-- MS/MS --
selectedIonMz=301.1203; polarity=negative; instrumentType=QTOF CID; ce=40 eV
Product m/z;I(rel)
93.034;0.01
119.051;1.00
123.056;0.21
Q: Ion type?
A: [M-H]-
Q: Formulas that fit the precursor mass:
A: C12H25F2O2PS (-1.7 ppm), C16H18N2O4 (+3.0 ppm), C10H19N6O3P (+6.5 ppm); 40 CHNOPSFCl formulas within 10 ppm
Q: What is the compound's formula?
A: C16H18N2O4
Q: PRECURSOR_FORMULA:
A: C16H17N2O4-
Q: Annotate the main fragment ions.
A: 123.056 C6H7N2O-; 119.051 C8H7O-
Q: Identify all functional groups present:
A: carboxylic acid, amide, benzene ring
Q: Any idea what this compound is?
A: 2-(4-{1-[(1-methyl-1H-pyrrol-2-yl)formamido]ethyl}phenoxy)acetic acid
Q: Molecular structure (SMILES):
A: CC(NC(=O)c1cccn1C)c1ccc(OCC(=O)O)cc1
